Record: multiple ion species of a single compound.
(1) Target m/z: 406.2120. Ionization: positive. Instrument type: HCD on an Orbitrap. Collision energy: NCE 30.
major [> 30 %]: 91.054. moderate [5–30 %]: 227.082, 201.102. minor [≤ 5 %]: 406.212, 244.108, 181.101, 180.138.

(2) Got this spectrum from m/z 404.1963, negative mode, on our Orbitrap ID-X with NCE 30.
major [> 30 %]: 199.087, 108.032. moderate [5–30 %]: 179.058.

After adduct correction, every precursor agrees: 405.2047 from 406.2120 as [M+H]+; 405.2036 from 404.1963 as [M-H]-.
Which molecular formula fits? C24H27N3O3
What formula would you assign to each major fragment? from the [M-H]- precursor, 199.087 C12H11N2O-, 108.032 C5H4N2O-
Proposed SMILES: CC(C)(COCc1ccccc1)NC(=O)Nc1ccc(=O)n(Cc2ccccc2)c1
